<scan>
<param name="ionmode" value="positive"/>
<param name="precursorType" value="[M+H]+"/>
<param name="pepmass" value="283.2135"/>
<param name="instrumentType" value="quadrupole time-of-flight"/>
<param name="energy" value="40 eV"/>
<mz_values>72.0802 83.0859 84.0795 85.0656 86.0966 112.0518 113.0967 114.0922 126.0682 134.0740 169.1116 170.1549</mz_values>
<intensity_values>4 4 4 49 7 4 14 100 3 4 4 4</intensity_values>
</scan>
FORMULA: C14H26N4O2
RDBE: 4
GROUPS: tertiary amine; aniline nitrogen
SMILES: CCN(Cc1nc(N(C)C)no1)C1CCOC(C)(C)C1
